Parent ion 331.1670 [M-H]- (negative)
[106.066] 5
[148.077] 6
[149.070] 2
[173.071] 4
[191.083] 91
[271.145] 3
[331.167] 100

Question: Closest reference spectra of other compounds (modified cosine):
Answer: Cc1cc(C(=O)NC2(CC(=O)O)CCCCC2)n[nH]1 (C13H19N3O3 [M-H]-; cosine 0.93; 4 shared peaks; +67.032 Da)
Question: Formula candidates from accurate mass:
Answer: C18H24N2O4 (+2.0 ppm), C12H25N6O3P (+5.1 ppm), C16H21FN6O (-5.5 ppm), C18H27ClF2O (+7.3 ppm); 34 CHNOPSFCl formulas within 10 ppm
Question: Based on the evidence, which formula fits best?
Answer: C18H24N2O4
Question: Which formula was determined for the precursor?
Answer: C18H23N2O4-
Question: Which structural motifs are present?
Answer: carboxylic acid; amide; benzene ring
Question: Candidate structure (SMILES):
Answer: CC(=O)Nc1cccc(C(=O)NC2(CC(=O)O)CCCCC2)c1C
Question: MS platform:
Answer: Bruker timsTOF Pro 2
Question: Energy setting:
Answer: 20/40/60 eV combined
Question: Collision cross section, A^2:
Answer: 186.7
